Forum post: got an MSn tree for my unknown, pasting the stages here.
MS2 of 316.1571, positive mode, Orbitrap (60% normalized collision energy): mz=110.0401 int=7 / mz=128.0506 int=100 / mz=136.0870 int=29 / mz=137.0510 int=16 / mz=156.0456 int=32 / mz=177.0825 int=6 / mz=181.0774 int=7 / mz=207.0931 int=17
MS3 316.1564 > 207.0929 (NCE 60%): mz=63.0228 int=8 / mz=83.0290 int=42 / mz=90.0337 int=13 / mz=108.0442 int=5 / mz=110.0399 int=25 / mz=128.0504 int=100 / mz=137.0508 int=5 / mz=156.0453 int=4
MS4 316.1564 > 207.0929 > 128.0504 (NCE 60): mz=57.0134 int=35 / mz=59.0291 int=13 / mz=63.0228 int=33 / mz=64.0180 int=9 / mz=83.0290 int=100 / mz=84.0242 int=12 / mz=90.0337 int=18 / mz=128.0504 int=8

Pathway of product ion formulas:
C16H19FN5O+ -(C5H7N3)-> C11H12FN2O+
Ion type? [M+H]+
Which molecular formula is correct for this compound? C16H18FN5O
Give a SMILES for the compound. Cc1cnc(C(=O)N2CCN(c3ncncc3C)CC2)c(F)c1
